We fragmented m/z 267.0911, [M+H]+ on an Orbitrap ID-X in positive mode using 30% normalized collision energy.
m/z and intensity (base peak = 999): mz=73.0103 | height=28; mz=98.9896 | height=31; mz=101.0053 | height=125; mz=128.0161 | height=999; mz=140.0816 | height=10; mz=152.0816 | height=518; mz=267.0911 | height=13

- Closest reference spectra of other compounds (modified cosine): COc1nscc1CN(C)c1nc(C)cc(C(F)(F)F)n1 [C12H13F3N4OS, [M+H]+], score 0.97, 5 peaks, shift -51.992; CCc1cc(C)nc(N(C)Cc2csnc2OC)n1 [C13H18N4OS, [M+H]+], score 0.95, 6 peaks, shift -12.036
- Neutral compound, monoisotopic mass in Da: 266.0837
- Formula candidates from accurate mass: C11H14N4O2S (+0.3 ppm), C9H8F2N8 (-0.7 ppm), C11H11F5N2 (-1.6 ppm); 12 CHNOPSFCl formulas within 5 ppm
- Proposed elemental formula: C11H14N4O2S
- Key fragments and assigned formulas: 152.0816 C7H10N3O+; 128.0161 C5H6NOS+; 98.9896 C4H3OS+
- Which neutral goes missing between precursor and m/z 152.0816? C4H5NOS
- Compound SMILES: COc1nscc1CN(C)c1nccc(CO)n1
